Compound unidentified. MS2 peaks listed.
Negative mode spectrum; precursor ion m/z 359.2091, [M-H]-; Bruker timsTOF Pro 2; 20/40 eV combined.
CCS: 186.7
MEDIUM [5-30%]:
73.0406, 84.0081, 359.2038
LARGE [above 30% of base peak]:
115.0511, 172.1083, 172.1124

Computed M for [M-H]-: 359.2091 + 1.0073 = 360.2164
Taking C19H28N4O3 from the 28 candidates at 10 ppm (+0.7 ppm error, RDBE 8).
Fragment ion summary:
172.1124 C12H14N-, loss of C7H13N3O3
172.1083 C7H14N3O2-, loss of C12H13NO
115.0511 C4H7N2O2-, loss of C15H20N2O
84.0081 C3H2NO2-, loss of C16H25N3O
73.0406 C2H5N2O-, loss of C17H22N2O2
Candidate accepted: CNC(=O)NCC1CN(C(=O)NCC2(c3ccccc3)CCC2)CCO1, C19H28N4O3.
